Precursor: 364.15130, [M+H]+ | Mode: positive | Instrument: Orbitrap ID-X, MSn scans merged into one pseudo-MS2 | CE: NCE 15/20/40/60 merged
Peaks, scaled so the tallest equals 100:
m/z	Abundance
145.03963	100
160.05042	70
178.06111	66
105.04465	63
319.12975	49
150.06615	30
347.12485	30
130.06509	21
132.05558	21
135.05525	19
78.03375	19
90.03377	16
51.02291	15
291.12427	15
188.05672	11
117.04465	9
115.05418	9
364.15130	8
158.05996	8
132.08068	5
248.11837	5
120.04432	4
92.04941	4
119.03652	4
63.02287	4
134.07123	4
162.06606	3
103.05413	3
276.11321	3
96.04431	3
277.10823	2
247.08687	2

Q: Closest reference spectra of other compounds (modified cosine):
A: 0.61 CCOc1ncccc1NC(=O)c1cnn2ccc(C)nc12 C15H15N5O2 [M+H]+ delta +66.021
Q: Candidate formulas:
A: C10H21N9O4S (+0.8 ppm), C18H17N7O2 (-1.0 ppm), C11H22F4N5O2P (-1.9 ppm); 44 CHNOPSFCl formulas within 5 ppm
Q: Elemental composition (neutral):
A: C18H17N7O2
Q: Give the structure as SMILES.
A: NC(=O)C1Cc2ccccc2CN1C(=O)c1cccc(-n2nnnc2N)c1
